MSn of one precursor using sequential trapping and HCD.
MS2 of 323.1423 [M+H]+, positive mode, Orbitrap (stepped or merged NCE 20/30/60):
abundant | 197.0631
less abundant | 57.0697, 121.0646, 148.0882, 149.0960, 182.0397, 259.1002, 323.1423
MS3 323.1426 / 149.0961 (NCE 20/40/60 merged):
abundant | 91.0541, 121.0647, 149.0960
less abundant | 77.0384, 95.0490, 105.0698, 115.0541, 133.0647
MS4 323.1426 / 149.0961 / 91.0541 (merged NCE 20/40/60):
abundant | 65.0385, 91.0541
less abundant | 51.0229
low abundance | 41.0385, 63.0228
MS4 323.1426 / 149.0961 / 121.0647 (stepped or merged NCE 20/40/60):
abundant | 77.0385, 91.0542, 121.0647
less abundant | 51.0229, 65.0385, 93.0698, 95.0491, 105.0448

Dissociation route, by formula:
C16H23N2O3S+, minus C6H10N2O2S gives C10H13O+, minus C3H6O gives C7H7+
C16H23N2O3S+, minus C6H10N2O2S gives C10H13O+, minus C2H4 gives C8H9O+
formula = C16H22N2O3S
smiles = c1c(C(C)(C)C)ccc(OCC)c1S(=O)(=O)n1ccc(C)n1
